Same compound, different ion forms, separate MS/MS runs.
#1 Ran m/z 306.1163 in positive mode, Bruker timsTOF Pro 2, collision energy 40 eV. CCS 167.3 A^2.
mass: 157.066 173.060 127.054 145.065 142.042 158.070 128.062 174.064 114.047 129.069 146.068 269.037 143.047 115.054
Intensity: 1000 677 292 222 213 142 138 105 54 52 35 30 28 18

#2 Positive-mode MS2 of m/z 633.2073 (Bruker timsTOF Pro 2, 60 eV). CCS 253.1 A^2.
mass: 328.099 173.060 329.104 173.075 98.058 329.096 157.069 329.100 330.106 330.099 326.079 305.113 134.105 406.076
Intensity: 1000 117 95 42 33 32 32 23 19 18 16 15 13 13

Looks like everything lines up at 305.1090 from 306.1163 as [M+H]+, 305.1090 from 633.2073 as [2M+Na]+ neutral.
1. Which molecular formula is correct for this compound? C16H19NO3S
2. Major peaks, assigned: from the [M+H]+ precursor, 157.066 C11H9O+; 145.065 C10H9O+; 142.042 C10H6O+; 128.062 C10H8+; 127.054 C10H7+
3. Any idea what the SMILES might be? c1cc(S(=O)(=O)NC2CCCC2)c2ccccc2c1OC
